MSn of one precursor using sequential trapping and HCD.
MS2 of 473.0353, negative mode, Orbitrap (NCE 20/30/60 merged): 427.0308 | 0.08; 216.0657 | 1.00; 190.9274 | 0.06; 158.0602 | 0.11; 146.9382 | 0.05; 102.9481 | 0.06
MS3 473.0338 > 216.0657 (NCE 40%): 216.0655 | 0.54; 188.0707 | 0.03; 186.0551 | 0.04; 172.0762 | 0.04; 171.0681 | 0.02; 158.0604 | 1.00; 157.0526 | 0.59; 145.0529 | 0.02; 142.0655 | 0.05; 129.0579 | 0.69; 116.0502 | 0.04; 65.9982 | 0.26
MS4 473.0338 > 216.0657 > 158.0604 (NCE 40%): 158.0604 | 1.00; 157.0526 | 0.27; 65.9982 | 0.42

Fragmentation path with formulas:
C21H18BrN2O6- -(C9H8BrNO3)-> C12H10NO3- -(C2H2O2)-> C10H8NO-
ADDUCT	[M+HCOO]-
FORMULA	C20H17BrN2O4
SMILES	COC(=O)c1cc(OCC(=O)Nc2ccc(Br)cc2)c2cc(C)ccc2n1
